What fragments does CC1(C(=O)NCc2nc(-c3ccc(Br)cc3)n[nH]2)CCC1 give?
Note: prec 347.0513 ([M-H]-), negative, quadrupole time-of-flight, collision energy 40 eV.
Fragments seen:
84.0437|4, 95.0500|3, 112.0764|27, 221.9670|31, 248.9774|5, 251.9698|3, 251.9782|22, 319.0195|100, 347.0516|26
CCS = 183.0
